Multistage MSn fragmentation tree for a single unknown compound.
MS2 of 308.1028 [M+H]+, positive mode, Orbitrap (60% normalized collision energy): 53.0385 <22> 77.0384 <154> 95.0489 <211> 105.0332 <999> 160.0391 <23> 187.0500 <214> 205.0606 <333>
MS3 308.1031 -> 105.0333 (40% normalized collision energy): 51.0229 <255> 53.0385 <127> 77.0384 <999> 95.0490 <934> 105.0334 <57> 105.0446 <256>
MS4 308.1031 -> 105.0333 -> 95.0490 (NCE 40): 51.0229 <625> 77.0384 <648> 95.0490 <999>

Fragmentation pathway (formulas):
C17H14N3O3+ -(C10H9N3O2)-> C7H5O+
{"formula": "C17H13N3O3", "smiles": "c12cc3c(cc1c(C)nc(NC(=O)c1ccccc1)n2)OCO3", "name": "N-(8-Methyl-[1,3]dioxolo[4,5-g]quinazolin-6-yl)-benzamide"}
